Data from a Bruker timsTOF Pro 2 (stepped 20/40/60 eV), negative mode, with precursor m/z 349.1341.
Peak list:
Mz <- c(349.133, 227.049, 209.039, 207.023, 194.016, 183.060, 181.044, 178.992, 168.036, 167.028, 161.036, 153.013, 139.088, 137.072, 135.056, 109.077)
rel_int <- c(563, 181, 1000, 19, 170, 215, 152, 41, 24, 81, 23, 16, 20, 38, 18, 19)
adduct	[M-H]-
neutral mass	350.1413
precursor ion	C16H21N4O3S-
fragments	227.049 C9H11N2O3S-; 209.039 C9H9N2O2S-; 183.060 C8H11N2OS-
formula	C16H22N4O3S
rdbe	8
groups	ester, thioether, pyrazole, pyrimidine
smiles	CSc1nc(C)c(CCC(=O)OCCc2c(C)n[nH]c2C)c(=O)[nH]1
